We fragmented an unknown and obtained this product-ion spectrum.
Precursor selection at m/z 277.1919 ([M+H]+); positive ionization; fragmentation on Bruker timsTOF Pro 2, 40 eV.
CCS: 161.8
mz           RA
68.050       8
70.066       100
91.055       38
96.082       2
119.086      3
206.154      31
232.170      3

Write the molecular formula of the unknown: C16H24N2O2. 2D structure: CC(N)C(=O)N1CCC(OCCCc2ccccc2)C1.
